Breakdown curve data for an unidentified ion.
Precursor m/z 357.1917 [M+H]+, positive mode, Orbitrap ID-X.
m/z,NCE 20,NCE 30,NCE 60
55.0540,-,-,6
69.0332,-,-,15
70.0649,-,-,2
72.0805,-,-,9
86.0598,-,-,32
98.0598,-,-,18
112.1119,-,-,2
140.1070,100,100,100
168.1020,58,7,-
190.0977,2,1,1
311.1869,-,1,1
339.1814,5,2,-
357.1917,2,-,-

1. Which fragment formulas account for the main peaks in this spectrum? 168.1020 C9H14NO2+; 140.1070 C8H14NO+; 98.0598 C5H8NO+; 86.0598 C4H8NO+; 69.0332 C4H5O+
2. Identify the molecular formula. C19H24N4O3
3. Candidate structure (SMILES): COc1ccccc1-c1cc(NC(=O)C(C(C)C)N2CCCC2=O)n[nH]1
